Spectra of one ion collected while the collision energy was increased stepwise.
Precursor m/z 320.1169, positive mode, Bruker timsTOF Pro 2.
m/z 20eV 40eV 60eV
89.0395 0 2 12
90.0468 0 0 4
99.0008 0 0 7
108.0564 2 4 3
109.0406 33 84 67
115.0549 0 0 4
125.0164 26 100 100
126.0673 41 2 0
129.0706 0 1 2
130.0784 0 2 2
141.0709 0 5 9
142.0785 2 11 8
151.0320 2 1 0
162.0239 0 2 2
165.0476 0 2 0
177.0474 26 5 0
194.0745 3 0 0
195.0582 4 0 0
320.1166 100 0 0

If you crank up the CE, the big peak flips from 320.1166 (C16H19ClN3O2+) to 125.0164 (C7H6Cl+).
Q: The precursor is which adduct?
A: [M+H]+
Q: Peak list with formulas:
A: 177.0474 C11H10Cl+; 142.0785 C11H10+; 126.0673 C5H8N3O+; 125.0164 C7H6Cl+; 89.0395 C7H5+
Q: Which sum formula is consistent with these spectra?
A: C16H18ClN3O2
Q: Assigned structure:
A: Cc1cc(C(=O)NC2(Cc3ccc(Cl)cc3)CCOC2)[nH]n1
